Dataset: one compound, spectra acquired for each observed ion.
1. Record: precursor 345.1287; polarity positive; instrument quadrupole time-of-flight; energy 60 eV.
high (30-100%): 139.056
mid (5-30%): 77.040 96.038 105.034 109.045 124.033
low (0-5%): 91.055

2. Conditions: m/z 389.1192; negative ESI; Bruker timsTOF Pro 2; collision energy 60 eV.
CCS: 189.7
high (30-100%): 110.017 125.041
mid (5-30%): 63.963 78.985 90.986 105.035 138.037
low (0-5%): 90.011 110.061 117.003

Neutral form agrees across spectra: 344.1214 from 345.1287 as [M+H]+; 344.1210 from 389.1192 as [M+HCOO]-.
1. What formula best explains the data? C15H21FN2O4S
2. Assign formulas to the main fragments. from the [M+H]+ precursor, 139.056 C8H8FO+; 124.033 C7H5FO+; 109.045 C7H6F+; 96.038 C6H5F+
3. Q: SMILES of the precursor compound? COc1ccc(CN(C)C(=O)NCC2CCS(=O)(=O)C2)cc1F
